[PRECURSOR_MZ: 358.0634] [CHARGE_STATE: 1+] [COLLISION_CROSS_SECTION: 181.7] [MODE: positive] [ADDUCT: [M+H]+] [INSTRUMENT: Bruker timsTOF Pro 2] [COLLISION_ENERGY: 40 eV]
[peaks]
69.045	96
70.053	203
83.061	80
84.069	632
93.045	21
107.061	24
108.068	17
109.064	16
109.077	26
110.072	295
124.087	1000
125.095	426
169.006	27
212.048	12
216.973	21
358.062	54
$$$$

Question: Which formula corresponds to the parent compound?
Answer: C14H16ClN3O4S
Question: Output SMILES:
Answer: CCc1nn(C)cc1NS(=O)(=O)c1cc2c(cc1Cl)OCCO2
